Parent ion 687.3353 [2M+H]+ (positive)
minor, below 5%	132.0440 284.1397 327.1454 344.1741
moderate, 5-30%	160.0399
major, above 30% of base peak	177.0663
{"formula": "C17H21N5O3", "smiles": "Cc1noc(C2CCN(C(=O)c3ccc(CNC(N)=O)cc3)CC2)n1", "instrument": "Bruker timsTOF Pro 2", "collision_energy": "60 eV", "ccs": "256.6"}
